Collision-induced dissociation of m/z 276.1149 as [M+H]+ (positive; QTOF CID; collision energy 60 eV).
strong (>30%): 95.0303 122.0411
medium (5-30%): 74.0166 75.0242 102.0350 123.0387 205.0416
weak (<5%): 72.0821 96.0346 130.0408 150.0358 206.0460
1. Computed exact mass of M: 275.1070
2. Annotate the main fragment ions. 205.0416 C10H6FN2O2+, 95.0303 C6H4F+, 72.0821 C4H10N+
3. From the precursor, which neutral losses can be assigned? C4H9N (pyrrolidine) to 205.0416
4. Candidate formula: C14H14FN3O2
5. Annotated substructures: amide, phenol, benzene ring, pyrrolidine, pyrazole, aryl fluoride
6. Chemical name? 1-(2-fluorophenyl)-3-(pyrrolidine-1-carbonyl)-1H-pyrazol-4-ol
7. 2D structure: O=C(c1nn(-c2ccccc2F)cc1O)N1CCCC1
